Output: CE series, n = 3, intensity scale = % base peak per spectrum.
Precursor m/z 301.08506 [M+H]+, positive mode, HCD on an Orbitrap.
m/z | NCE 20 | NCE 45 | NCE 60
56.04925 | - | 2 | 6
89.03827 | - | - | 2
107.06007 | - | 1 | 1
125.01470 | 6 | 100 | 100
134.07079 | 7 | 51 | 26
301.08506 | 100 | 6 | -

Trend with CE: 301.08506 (C15H14ClN4O+) dominant early, 125.01470 (C7H6Cl+) dominant late.
{"fragments": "134.07079 C7H8N3+; 125.01470 C7H6Cl+", "formula": "C15H13ClN4O", "smiles": "Cc1cn2nc(C(=O)NCc3ccccc3Cl)ccc2n1"}
